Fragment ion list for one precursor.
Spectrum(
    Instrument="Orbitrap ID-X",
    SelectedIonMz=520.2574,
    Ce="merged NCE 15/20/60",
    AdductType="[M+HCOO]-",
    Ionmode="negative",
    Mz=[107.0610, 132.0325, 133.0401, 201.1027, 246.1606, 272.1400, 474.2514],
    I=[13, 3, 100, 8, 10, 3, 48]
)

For [M+HCOO]- the neutral molecule weighs 520.2574 - 44.9982 = 475.2592.
Exam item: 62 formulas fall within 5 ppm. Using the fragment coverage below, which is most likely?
C24H34FN5O4 -0.6 ppm, 100%
C25H38N3O4P -1.7 ppm, 100%
C27H33N5O3 +1.8 ppm, 100%
Equal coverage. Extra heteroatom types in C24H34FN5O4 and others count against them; C27H33N5O3 stands (+1.8 ppm, RDBE 14).
Working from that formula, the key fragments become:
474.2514 C27H32N5O3-, loss of formic acid from the adduct (CH2O2)
246.1606 C14H20N3O-, loss of C14H14N2O4
201.1027 C12H13N2O-, loss of C16H21N3O4
133.0401 C7H5N2O-, loss of C21H29N3O4
107.0610 C6H7N2-, loss of C22H27N3O5
Explained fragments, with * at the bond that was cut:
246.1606 *Nc1cccc(NC(=O)CN2CCCCCC2)c1
201.1027 *C1CCN(c2nc3ccccc3o2)CC1
107.0610 *Nc1cccc(N*)c1
Formula C27H33N5O3 - structure c12ccccc1oc(N1CCC(C(=O)Nc3cccc(NC(=O)CN4CCCCCC4)c3)CC1)n2.
